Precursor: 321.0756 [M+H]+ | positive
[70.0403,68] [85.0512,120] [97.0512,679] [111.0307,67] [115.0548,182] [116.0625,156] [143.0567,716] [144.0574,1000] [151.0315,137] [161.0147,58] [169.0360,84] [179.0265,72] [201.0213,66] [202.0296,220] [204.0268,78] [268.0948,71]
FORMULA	C14H13ClN4O3
SMILES	O=C(O)Cn1cnc(NC(=O)C2CC2c2ccccc2Cl)n1
INSTRUMENT	Bruker timsTOF Pro 2
COLLISION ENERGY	40 eV
CCS	176.5
